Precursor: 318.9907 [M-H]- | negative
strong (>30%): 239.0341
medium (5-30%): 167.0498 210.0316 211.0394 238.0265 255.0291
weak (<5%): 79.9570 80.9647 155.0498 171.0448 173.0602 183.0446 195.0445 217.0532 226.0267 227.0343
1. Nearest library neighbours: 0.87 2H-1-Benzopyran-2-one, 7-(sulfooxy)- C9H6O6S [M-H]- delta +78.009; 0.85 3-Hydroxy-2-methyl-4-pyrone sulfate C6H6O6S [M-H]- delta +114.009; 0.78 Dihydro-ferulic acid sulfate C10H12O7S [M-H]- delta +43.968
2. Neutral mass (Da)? 319.9991
3. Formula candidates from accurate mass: C8H11Cl2FN2O6 (+0.5 ppm), C9H15Cl2FN2OS2 (-2.2 ppm), C14H8O7S (-3.4 ppm), C18H8O2S2 (+4.4 ppm), C11H10Cl2F4O2 (-4.4 ppm); 51 CHNOPSFCl formulas within 5 ppm
4. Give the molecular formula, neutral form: C14H8O7S
5. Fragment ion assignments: 239.0341 C14H7O4-; 238.0265 C14H6O4-; 211.0394 C13H7O3-; 210.0316 C13H6O3-; 167.0498 C12H7O-
6. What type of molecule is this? Anthraquinones
7. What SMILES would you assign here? O=S(=O)(O)c1cc2c(c(O)c1O)C(=O)c1ccccc1C2=O
8. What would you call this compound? 3-Alizarinsulfonic acid
9. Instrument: Orbitrap ID-X
10. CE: 60% (normalized)
